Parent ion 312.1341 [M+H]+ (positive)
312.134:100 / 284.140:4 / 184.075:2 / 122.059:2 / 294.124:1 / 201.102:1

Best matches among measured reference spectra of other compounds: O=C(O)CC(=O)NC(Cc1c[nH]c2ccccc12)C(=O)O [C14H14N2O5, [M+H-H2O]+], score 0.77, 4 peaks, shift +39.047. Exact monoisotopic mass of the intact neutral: 311.1270. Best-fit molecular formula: C17H17N3O3. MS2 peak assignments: 284.140 C16H18N3O2+. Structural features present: amide; imide; benzene ring; pyridine. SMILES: Cc1ccc2nc(C)cc(C(=O)NC3CCC(=O)NC3=O)c2c1. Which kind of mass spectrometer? Orbitrap ID-X. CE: NCE 20.
